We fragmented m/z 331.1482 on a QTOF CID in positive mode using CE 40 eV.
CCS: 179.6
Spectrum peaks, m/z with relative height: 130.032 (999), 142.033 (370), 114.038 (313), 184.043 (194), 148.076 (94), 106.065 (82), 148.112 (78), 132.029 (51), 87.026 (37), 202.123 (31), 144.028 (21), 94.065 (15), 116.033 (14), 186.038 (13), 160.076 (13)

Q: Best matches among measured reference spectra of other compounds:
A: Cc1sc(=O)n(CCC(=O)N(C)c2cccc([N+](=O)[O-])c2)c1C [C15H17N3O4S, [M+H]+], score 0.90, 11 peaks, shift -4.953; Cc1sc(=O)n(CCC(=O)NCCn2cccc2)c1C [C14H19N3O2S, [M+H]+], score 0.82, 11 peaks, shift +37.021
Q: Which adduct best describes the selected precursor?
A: [M+H]+
Q: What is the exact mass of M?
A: 330.1402
Q: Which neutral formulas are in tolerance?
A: C18H22N2O2S (+2.2 ppm), C15H20F6O (-2.8 ppm), C15H26ClF3S (+4.1 ppm), C15H26N2O2S2 (-8.0 ppm); 59 CHNOPSFCl formulas within 10 ppm
Q: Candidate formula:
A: C18H22N2O2S
Q: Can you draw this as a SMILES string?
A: Cc1sc(=O)n(CCC(=O)N(CC2CC2)c2ccccc2)c1C
